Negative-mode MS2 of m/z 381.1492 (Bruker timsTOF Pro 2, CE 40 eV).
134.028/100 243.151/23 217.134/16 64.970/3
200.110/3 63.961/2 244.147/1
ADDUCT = [M+HCOO]-
FORMULA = C17H24N2O3S
FRAGMENTS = 243.151 C15H19N2O-, 217.134 C13H17N2O-, 200.110 C13H14NO-, 134.028 C4H8NO2S-, 64.970 HO2S-
SMILES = CC1(CNC(=O)N2CCS(=O)(=O)CC2)CCCc2ccccc21
